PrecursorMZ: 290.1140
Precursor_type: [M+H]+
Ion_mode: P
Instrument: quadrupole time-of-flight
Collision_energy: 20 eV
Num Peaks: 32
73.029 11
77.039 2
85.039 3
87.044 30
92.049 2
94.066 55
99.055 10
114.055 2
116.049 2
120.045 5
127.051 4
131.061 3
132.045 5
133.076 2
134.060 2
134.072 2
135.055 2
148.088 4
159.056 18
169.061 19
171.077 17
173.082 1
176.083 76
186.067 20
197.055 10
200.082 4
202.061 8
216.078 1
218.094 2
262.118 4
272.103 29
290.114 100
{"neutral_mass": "289.1063", "precursor_ion": "C14H16N3O4+", "formula": "C14H15N3O4", "smiles": "O=C(Cc1noc(C2COCCO2)n1)Nc1ccccc1"}
